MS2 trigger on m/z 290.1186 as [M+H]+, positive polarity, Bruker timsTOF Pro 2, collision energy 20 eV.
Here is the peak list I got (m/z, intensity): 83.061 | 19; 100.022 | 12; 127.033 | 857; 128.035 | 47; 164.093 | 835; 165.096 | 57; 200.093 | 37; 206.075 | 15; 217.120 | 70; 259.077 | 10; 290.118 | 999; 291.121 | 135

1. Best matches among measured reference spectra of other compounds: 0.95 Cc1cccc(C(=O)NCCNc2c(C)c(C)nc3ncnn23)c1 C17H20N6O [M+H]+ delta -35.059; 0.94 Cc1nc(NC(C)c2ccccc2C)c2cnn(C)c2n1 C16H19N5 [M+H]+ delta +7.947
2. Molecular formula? C12H15N7S
3. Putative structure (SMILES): CCc1cc(NCc2csc(NC)n2)n2ncnc2n1
